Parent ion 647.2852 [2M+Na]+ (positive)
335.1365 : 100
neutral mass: 312.1474
formula: C18H20N2O3
rdbe: 10
instrument: Bruker timsTOF Pro 2
collision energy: 20 eV
ccs: 264.4
